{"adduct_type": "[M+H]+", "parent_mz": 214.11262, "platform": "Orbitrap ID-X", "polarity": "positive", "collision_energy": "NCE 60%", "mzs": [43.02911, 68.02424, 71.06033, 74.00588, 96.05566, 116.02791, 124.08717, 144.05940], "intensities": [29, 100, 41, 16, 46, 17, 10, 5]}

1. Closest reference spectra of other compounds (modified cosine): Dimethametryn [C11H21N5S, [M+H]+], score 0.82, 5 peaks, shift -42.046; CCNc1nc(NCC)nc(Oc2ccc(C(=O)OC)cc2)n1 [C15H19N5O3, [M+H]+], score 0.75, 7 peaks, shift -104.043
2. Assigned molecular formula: C8H15N5S
3. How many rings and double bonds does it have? 4
4. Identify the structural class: Organoheterocyclic compounds > Triazines > 1,3,5-triazines
5. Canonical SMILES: CCNc1nc(NCC)nc(SC)n1
6. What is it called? Simetryn
